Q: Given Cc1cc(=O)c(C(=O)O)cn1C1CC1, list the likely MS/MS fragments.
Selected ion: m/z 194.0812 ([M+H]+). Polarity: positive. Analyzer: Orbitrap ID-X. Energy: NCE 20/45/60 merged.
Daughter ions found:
strong (>30%): 194.0811 [C10H12NO3+]
medium (5-30%): 41.0385 [C3H5+]
weak (<5%): 79.0539 81.0696 176.0706 [C10H10NO2+]
